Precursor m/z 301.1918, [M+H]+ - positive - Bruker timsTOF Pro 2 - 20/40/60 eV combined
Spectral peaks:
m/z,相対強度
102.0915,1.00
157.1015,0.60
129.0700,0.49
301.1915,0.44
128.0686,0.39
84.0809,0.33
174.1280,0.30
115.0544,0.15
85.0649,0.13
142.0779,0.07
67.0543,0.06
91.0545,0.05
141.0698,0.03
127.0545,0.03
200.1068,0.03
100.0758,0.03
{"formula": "C18H24N2O2", "smiles": "O=C(NCC1CC12CCc1ccccc12)N1CCCC1CO"}
